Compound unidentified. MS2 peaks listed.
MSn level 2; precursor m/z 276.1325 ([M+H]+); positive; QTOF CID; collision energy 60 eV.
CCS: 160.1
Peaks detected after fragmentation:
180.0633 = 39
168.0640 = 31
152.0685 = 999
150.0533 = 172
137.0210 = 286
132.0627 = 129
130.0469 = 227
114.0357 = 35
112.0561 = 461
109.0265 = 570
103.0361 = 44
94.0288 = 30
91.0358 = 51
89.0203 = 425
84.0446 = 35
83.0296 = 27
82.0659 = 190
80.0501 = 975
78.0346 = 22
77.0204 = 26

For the [M+H]+ case the neutral comes to 276.1325 - 1.0073 = 275.1252 Da.
Formula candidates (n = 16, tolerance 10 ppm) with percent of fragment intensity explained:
C12H16F3N3O +2.5 ppm, 93%
C10H13N9O +3.3 ppm, 71%
C15H15F2N3 +6.6 ppm, 61%
In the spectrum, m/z 112.0561 is attributed to C6H7FN+ from C12H16F3N3O, which C10H13N9O cannot reproduce.
Formula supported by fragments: C12H16F3N3O, +2.5 ppm, RDBE 5.
Key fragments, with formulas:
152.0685 C6H9F3N+, loss of C6H8N2O
150.0533 C6H7F3N+, loss of C6H10N2O
137.0210 C5H4F3O+, loss of C7H13N3
132.0627 C6H8F2N+, loss of C6H9FN2O
112.0561 C6H7FN+, loss of C6H10F2N2O
109.0265 C4H4F3+, loss of C8H13N3O
91.0358 C4H5F2+, loss of C8H12FN3O
89.0203 C4H3F2+, loss of C8H14FN3O
82.0659 C5H8N+, loss of C7H9F3N2O
Answer: (3S,4S)-1-methyl-N-[(1H-pyrrol-2-yl)methyl]-4-(trifluoromethyl)pyrrolidine-3-carboxamide; C12H16F3N3O; CN1CC(C(=O)NCc2ccc[nH]2)C(C(F)(F)F)C1
